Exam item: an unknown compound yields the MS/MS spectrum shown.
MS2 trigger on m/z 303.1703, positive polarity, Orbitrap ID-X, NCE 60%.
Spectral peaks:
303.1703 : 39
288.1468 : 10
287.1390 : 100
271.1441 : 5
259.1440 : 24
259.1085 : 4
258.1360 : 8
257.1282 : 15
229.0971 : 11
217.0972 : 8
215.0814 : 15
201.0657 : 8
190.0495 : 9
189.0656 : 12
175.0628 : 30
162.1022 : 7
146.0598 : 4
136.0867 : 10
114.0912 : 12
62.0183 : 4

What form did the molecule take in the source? [M+H]+. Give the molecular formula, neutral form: C17H22N2O3. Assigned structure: COc1cc2nccc(N3CCC(CO)CC3)c2cc1OC.
